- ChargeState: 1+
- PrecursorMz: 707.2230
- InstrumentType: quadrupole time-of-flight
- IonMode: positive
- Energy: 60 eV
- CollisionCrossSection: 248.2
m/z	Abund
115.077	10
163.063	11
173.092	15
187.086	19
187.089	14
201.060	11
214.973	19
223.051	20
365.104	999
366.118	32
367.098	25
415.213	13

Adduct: [2M+Na]+
Formula: C17H18N4O2S
Smiles: COc1ccc(-c2n[nH]cc2C(=O)N(C)Cc2nc(C)cs2)cc1
